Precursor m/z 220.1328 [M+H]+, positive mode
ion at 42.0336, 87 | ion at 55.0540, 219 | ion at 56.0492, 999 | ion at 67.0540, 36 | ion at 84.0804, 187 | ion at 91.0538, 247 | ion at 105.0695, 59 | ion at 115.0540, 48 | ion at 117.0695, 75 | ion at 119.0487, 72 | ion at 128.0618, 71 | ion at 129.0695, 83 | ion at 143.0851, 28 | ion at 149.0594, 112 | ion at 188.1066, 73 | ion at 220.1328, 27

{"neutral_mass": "219.1259", "formula": "C13H17NO2", "fragments": "91.0538 C7H7+, 56.0492 C3H6N+, 55.0540 C4H7+", "diagnostic_ions": "91.0538 = benzyl/tropylium, 84.0804 = tetrahydropyridinium (piperidine type)", "groups": "ester; methoxy; secondary amine; benzene ring; piperidine", "smiles": "COC(=O)c1cccc(C2CCNCC2)c1", "name": "Methyl 3-(piperidin-4-yl)benzoate", "instrument": "Orbitrap ID-X", "collision_energy": "60% (normalized)"}
